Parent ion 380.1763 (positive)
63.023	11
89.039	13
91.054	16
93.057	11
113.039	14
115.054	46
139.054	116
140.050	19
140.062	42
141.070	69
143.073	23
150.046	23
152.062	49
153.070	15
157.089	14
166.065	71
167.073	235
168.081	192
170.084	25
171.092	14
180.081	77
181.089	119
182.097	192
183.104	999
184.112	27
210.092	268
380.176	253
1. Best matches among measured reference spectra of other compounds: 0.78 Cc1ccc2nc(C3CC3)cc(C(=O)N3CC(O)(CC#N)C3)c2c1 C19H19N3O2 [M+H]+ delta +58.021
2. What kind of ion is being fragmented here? [M+H]+
3. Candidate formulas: C25H21N3O (+1.5 ppm), C14H24ClF2N7O (-2.3 ppm), C15H27F5NO2P (-2.5 ppm), C14H29ClF3N3OS (+4.8 ppm); 38 CHNOPSFCl formulas within 5 ppm
4. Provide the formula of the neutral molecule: C25H21N3O
5. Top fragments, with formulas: 210.092 C14H12NO+; 183.104 C13H13N+; 182.097 C13H12N+; 181.089 C13H11N+; 180.081 C13H10N+; 168.081 C12H10N+; 167.073 C12H9N+; 139.054 C11H7+
6. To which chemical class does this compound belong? Organoheterocyclic compounds > Pyridines and derivatives > Phenylpyridines
7. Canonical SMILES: Cc1cc(-c2ccc(CC(=O)Nc3ccc(-c4cccnc4)cc3)cc2)ccn1
8. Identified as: Wnt-C59
9. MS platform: Orbitrap ID-X, MSn scans merged into one pseudo-MS2
10. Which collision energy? merged NCE 20/40/60
